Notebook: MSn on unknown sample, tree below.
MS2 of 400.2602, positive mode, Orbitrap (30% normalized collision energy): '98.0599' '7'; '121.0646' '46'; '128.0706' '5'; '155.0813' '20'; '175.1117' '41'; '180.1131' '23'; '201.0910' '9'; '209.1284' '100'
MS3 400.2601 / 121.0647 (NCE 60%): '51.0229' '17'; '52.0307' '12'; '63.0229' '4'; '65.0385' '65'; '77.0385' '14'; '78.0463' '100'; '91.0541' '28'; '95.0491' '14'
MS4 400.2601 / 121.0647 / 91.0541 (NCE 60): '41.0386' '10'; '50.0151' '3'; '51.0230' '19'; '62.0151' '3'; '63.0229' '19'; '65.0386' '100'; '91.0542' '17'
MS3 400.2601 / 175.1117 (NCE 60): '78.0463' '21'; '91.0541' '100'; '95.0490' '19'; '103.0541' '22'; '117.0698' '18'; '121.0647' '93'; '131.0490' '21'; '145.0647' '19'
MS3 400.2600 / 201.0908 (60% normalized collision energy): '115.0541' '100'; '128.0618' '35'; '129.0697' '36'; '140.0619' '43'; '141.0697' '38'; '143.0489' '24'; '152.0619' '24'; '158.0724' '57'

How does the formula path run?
C23H34N3O3+, minus C15H25N3O2 gives C8H9O+, minus CH2O gives C7H7+
C23H34N3O3+, minus C11H19N3O2 gives C12H15O+
C23H34N3O3+, minus C10H21N3O gives C13H13O2+
{"adduct": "[M+H]+", "formula": "C23H33N3O3", "smiles": "C1CCN(C(=O)N2CCCC(C(=O)NC(Cc3cccc(OC)c3)C3CC3)C2)C1"}
